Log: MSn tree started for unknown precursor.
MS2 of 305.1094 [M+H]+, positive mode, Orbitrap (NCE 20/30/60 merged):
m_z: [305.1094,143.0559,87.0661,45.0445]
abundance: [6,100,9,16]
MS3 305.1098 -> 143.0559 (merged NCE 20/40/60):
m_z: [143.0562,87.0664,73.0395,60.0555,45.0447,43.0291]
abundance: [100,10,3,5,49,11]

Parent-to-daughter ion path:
C10H17N4O7+ -(C6H10O5)-> C4H7N4O2+
Formula	C10H16N4O7
Class	Organooxygen compounds
Smiles	c1(N)nc(=O)c(OC2OC(CO)C(O)C(O)C2O)c(N)[nH]1
Name	Vicine
Reported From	Vicia faba, Momordica charantia, among others
